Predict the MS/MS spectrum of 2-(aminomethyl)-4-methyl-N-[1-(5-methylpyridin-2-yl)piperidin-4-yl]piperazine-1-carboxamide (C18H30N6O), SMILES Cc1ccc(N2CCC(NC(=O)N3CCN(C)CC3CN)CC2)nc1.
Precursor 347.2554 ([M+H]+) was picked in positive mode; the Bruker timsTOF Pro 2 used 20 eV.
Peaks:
above 30% of base peak: 130.135 [C6H16N3+] / 218.129 [C12H16N3O+] | 5-30%: 113.108 [C6H13N2+] | below 5%: 347.256 [C18H31N6O+] / 330.230 [C18H28N5O+]
CCS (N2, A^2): 277.7
